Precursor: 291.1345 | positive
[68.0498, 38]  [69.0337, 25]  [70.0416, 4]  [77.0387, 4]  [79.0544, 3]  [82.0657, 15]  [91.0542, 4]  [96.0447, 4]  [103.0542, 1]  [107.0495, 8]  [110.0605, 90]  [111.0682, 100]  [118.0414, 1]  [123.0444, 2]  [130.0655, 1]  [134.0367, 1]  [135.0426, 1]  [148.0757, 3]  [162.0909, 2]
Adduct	[M+H]+
Formula	C15H18N2O4
Groups	amide, benzene ring
Smiles	Cc1nc(COc2ccc(OC(C)C(N)=O)cc2)oc1C
Instrument	Bruker timsTOF Pro 2
Collision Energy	60 eV
Ccs	162.0
